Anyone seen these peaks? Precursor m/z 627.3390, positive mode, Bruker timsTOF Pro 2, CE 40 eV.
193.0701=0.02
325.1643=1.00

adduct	[2M+Na]+
formula	C16H22N4O2
smiles	Cc1ccc(C)c(C(C)N(C)C(=O)Cn2ncn(C)c2=O)c1
